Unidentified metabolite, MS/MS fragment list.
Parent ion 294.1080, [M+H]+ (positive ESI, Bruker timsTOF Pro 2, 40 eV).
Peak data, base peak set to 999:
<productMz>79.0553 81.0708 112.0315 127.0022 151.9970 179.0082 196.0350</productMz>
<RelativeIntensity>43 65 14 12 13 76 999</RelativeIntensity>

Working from [M+H]+: M = 294.1080 - 1.0073 = 293.1007 Da.
Accurate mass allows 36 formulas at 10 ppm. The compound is C14H16FN3OS (+3.1 ppm, 8 rings plus double bonds).
Interpretation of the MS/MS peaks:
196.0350 C8H7FN3S+, loss of C6H10O
179.0082 C8H4FN2S+, loss of C6H13NO
81.0708 C6H9+, loss of C8H8FN3OS
Confirmed: OCC1CCC(Nc2ncc(F)c(-c3ccsc3)n2)C1 (C14H16FN3OS).
